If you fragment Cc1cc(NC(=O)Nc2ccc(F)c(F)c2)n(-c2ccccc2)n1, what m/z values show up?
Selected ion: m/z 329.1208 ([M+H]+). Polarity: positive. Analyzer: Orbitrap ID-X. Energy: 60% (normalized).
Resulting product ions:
strong (>30%): 106.0650 131.0604 133.0760 174.1028 200.0821
medium (5-30%): 42.0339 92.0494 93.0572 104.0494 116.0495 117.0573 130.0651 132.0445 134.0714 157.0761 159.0553
